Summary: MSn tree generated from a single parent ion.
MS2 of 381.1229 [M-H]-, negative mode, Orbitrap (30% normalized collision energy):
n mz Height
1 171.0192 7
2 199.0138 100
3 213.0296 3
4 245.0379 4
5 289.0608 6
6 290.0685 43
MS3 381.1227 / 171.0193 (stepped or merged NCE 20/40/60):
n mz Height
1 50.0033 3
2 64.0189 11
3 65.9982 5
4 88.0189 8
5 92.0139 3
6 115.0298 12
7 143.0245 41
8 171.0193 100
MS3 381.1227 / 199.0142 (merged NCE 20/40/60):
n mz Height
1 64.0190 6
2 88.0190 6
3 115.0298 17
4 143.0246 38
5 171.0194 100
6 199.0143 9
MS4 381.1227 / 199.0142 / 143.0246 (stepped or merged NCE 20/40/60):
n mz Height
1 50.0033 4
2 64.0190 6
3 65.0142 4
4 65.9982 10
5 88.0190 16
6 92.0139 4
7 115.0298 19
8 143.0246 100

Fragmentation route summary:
C24H17N2O3-, minus C15H14O gives C9H3N2O2-
C24H17N2O3-, minus C14H14 gives C10H3N2O3-, minus C2O2 gives C8H3N2O-
State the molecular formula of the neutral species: C24H18N2O3. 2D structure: c1ccccc1COc1cc2c(=O)c(C#N)c[nH]c2cc1OCc1ccccc1.
